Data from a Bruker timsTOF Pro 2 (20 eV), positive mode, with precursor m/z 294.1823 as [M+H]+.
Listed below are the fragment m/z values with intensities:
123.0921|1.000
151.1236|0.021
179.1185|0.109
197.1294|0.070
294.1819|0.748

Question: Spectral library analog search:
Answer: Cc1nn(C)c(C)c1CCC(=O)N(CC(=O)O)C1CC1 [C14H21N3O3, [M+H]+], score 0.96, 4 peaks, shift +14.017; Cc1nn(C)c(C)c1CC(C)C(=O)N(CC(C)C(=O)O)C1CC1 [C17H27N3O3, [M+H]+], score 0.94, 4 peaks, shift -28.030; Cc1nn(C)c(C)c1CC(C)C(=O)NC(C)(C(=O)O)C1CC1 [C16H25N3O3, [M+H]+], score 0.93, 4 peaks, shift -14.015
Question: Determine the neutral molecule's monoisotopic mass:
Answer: 293.1739
Question: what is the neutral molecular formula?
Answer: C15H23N3O3
Question: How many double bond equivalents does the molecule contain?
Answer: 6
Question: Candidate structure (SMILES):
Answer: Cc1nn(C)c(C)c1CC(C)C(=O)N(CC(=O)O)C1CC1
Question: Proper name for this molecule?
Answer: 2-{N-cyclopropyl-2-[(1,3,5-trimethyl-1H-pyrazol-4-yl)methyl]propanamido}acetic acid
